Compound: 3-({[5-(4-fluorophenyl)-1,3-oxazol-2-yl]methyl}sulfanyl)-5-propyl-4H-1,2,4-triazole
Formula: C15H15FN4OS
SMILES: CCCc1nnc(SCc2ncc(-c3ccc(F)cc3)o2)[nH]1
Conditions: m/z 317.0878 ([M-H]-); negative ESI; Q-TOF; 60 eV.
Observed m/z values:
peak_list:
  142.045: 100  # C5H8N3S-
  141.036: 55  # C10H5O-
  110.073: 40  # C5H8N3-
  113.031: 38
  141.044: 12
  111.999: 3
  154.043: 2
Collision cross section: 172.1
